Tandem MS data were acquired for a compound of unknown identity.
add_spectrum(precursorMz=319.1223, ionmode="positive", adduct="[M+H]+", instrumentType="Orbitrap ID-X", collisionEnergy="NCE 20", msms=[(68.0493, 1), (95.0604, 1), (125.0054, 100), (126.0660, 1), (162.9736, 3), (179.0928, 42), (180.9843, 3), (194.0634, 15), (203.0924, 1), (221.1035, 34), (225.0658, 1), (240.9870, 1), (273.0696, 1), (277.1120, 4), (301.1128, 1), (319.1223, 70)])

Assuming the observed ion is [M+H]+, M is 319.1223 - 1.0073 = 318.1150 Da.
With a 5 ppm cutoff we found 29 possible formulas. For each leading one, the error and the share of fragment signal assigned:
C15H18N4O2S -0.1 ppm, 97%
C7H20ClFN8OS -1.0 ppm, 48%
C10H19ClN8S +2.6 ppm, 47%
C12H19FN4O3S -3.7 ppm, 97%
C14H22O6S +4.1 ppm, 51%
Rather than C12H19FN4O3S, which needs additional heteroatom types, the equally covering C15H18N4O2S is selected (-0.1 ppm, RDBE 9).
Proposed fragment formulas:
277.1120 C13H17N4OS+, loss of ketene (C2H2O)
221.1035 C10H13N4O2+, loss of C5H6S
194.0634 C10H12NOS+, loss of C5H7N3O
179.0928 C8H11N4O+, loss of C7H8OS
125.0054 C6H5OS+, loss of C9H14N4O
Q: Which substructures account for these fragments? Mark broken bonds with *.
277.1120 *Nc1cnn(C2CCN(C(=O)c3cc(C)cs3)C2)c1
221.1035 *C(=O)N1CCC(n2cc(NC(C)=O)cn2)C1
194.0634 *C1CCN(C(=O)c2cc(C)cs2)C1
125.0054 *C(=O)c1cc(C)cs1
What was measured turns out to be CC(=O)Nc1cnn(C2CCN(C(=O)c3cc(C)cs3)C2)c1, i.e. C15H18N4O2S.
